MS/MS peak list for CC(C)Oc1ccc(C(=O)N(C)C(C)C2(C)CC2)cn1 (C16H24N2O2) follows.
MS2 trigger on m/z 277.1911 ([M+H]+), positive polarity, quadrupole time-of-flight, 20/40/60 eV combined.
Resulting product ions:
large [>30%]	153.0670 235.1457
medium [5-30%]	78.0350 122.0247 277.1918
small [<5%]	94.0299 112.1131 124.0403 135.0563 136.0414 195.1136
